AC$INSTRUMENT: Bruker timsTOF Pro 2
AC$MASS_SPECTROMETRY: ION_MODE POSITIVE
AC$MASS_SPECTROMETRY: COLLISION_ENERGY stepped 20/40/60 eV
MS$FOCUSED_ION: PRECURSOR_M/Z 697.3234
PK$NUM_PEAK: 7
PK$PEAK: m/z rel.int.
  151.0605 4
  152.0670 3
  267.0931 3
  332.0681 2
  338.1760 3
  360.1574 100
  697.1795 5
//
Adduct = [2M+Na]+
Formula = C21H23NO3
Fragments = 360.1574 C21H23NNaO3+
Smiles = CC(CC(=O)O)CC(=O)N1Cc2ccccc2C(c2ccccc2)C1
